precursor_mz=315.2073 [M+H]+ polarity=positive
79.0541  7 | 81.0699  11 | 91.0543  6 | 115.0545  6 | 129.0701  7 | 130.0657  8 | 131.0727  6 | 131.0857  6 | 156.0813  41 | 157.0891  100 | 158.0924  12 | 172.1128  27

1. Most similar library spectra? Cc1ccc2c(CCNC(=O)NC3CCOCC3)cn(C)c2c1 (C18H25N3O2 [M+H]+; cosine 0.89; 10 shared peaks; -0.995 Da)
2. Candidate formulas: C19H26N2O2 (+1.9 ppm), C17H31O3P (-3.4 ppm), C18H31ClO2 (-3.9 ppm), C14H24F2N6 (-9.6 ppm), C17H25F3N2 (+9.7 ppm); 18 CHNOPSFCl formulas within 10 ppm
3. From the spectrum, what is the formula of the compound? C19H26N2O2
4. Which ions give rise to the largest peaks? 172.1128 C12H14N+, 157.0891 C11H11N+, 156.0813 C11H10N+, 130.0657 C9H8N+, 81.0699 C6H9+
5. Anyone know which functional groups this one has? amide; alcohol; benzene ring; indole
6. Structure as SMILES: Cc1ccc2c(CCNC(=O)C3CCC(O)CC3)cn(C)c2c1
7. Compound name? N-[2-(1,6-dimethyl-1H-indol-3-yl)ethyl]-4-hydroxycyclohexane-1-carboxamide
8. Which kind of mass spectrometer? Bruker timsTOF Pro 2
9. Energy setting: 60 eV
10. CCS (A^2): 178.0
